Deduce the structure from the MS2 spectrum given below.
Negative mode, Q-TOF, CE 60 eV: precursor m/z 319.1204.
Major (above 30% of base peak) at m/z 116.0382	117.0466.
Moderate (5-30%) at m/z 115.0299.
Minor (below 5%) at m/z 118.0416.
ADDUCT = [M-H]-
FORMULA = C18H16N4O2
GROUPS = amide; benzene ring; imidazole
SMILES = c12ccc(C(=O)Nc3ccc(NC(=O)C4CC4)cc3)cc1nc[nH]2
